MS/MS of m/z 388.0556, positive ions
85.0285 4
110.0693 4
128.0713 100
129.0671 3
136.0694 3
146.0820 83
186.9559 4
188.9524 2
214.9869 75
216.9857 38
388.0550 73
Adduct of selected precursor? [M+H]+. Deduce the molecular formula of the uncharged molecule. C16H19BrFNO4. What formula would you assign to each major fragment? 214.9869 C9H9BrF+; 186.9559 C7H5BrF+; 146.0820 C6H12NO3+; 128.0713 C6H10NO2+; 85.0285 C4H5O2+. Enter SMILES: CC(Cc1ccc(F)c(Br)c1)C(=O)N1CCOC(CC(=O)O)C1. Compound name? 2-{4-[3-(3-bromo-4-fluorophenyl)-2-methylpropanoyl]morpholin-2-yl}acetic acid. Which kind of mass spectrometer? Bruker timsTOF Pro 2. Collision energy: 20 eV. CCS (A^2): 168.4.
